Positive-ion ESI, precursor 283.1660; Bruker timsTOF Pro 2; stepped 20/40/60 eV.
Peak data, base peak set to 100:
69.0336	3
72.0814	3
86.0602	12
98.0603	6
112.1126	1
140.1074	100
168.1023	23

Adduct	[M+H]+
Precursor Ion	C14H23N2O4+
Diagnostic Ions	72.0814 = valine immonium
Formula	C14H22N2O4
Groups	carboxylic acid; amide; lactam; pyrrolidine
Smiles	CC(C)C(C(=O)N1CCC(C(=O)O)C1)N1CCCC1=O
Name	1-[3-methyl-2-(2-oxopyrrolidin-1-yl)butanoyl]pyrrolidine-3-carboxylic acid
